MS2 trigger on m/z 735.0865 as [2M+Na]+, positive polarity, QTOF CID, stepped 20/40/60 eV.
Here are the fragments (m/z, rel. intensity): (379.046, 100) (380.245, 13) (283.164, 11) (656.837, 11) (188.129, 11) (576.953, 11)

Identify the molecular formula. C14H16N2O5S2
